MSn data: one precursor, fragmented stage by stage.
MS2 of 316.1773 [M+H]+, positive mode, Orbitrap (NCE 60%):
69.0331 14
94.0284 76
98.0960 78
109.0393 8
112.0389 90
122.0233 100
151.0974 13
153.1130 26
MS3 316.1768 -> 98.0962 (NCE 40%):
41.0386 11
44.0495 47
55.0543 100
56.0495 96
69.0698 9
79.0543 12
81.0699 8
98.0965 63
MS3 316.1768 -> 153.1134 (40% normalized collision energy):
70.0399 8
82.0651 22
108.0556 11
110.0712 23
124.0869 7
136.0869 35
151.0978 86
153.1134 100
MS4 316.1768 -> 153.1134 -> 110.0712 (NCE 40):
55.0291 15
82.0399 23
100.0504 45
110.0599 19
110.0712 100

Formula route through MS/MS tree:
C16H22N5O2+ -(C9H9NO2)-> C7H13N4+ -(C2H5N)-> C5H8N3+
Q: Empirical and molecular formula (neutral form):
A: C16H21N5O2
Q: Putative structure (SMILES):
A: CC(C)n1cnnc1C1CCN(C(=O)c2cncc(O)c2)CC1
